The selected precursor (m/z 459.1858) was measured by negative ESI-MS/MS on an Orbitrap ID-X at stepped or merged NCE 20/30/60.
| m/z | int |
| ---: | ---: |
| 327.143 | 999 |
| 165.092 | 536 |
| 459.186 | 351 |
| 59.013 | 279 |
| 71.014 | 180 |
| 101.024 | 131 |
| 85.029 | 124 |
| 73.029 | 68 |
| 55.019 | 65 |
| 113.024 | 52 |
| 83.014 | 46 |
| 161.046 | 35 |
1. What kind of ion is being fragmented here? [M-H]-
2. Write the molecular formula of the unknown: C21H32O11
3. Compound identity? 6''-Arabinosylrhododendrin
4. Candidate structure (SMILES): CC(CCc1ccc(O)cc1)OC1OC(COC2OC(CO)C(O)C2O)C(O)C(O)C1O
